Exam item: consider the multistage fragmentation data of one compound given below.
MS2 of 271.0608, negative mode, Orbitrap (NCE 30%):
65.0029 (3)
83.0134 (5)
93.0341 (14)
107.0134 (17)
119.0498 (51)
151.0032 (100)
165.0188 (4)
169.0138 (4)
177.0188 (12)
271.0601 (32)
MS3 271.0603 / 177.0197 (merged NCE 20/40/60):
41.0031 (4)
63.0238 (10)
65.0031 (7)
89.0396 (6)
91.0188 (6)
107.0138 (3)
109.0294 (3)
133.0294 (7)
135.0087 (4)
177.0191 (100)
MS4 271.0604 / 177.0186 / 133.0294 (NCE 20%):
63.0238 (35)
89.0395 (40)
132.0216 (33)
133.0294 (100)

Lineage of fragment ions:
C15H11O5-, minus C6H6O gives C9H5O4-, minus CO2 gives C8H5O2-
Which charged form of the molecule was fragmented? [M-H]-
What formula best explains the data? C15H12O5
Which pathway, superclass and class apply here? Shikimates and Phenylpropanoids > Flavonoids > Flavanones
Output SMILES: O=C1CC(c2ccc(O)cc2)Oc2cc(O)cc(O)c21
Any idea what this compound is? naringenin
Organisms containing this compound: Solanum lycopersicum, Prunus persica, Prunus avium and 169 more
